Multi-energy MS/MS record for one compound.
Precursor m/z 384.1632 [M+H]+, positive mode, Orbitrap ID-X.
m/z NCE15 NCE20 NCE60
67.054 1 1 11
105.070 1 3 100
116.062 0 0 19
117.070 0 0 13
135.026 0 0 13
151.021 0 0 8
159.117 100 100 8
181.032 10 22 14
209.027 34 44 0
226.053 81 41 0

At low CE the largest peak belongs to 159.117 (C12H15+); by high CE, 105.070 (C8H9+) is largest.
Q: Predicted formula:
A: C22H25NO3S
Q: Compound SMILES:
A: c1ccc2c(c1)C(C(=O)NC1(c3cccc(C)c3)CCCC1)CCS2(=O)=O
Q: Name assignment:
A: N-[1-(3-methylphenyl)cyclopentyl]-1,1-dioxo-3,4-dihydro-2H-1lambda6-benzothiopyran-4-carboxamide
